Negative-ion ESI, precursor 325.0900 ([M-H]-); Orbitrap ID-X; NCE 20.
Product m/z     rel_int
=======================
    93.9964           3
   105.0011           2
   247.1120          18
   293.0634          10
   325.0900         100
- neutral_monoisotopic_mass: 326.0970
- Provide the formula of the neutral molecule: C11H22N2O5S2
- Major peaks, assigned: 293.0634 C10H17N2O4S2-; 247.1120 C10H19N2O3S-
- Which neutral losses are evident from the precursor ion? CH4O (methanol) to 293.0634
- Putative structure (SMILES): COC1(CNS(=O)(=O)C2CC2)CCN(S(C)(=O)=O)CC1
